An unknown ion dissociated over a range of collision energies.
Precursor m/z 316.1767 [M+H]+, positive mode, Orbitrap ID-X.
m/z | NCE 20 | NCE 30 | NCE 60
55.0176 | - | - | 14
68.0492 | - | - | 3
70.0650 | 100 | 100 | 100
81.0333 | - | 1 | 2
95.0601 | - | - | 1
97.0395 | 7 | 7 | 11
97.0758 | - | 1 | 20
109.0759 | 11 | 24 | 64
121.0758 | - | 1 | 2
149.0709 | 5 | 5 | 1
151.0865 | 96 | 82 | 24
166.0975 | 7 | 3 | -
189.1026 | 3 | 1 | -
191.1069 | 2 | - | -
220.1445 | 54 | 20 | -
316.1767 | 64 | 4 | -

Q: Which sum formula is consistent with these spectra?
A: C16H21N5O2
Q: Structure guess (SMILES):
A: c1(OC2CCN(C(=O)CCc3c(C)n[nH]c3C)C2)cccnn1
